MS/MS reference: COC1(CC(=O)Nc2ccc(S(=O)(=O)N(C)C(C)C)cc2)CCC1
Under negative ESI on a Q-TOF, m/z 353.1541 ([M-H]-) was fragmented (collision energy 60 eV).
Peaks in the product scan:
91.044:44[C6H5N-] 93.035:38[C6H5O-] 107.038:11[C6H5NO-] 118.030:100[C7H4NO-] 134.025:10 185.085:16 189.080:11[C11H11NO2-] 217.112:37[C13H15NO2-]
